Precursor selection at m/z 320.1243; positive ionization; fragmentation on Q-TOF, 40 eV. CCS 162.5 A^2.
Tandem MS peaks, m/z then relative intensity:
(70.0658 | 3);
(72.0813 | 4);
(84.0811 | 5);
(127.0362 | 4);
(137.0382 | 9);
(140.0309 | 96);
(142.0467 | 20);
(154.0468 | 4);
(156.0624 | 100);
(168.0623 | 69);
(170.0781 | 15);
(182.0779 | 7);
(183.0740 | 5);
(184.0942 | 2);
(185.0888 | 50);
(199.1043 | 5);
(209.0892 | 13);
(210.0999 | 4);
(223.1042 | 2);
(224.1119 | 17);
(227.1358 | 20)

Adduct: [M+H]+
Neutral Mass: 319.1166
Fragments: 168.0623 C9H8F2N+, 156.0624 C8H8F2N+, 140.0309 C7H4F2N+
Formula: C13H19F2N3O2S
Name: 4-(2,4-difluorophenyl)-N,7-dimethyl-1,4-diazepane-1-sulfonamide
Smiles: Fc1cc(F)ccc1N1CCC(C)N(S(=O)(=O)NC)CC1
